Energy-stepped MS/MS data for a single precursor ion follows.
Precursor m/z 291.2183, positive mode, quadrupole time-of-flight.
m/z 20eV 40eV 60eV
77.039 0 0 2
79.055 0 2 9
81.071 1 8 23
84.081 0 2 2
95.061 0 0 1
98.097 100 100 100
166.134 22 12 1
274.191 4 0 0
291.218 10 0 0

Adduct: [M+H]+
Fragments: 166.134 C9H16N3+, 98.097 C6H12N+, 81.071 C6H9+
Formula: C16H26N4O
Smiles: C(=O)(N1CCC(c2ccnn2C)CC1)C1(N)CCCCC1
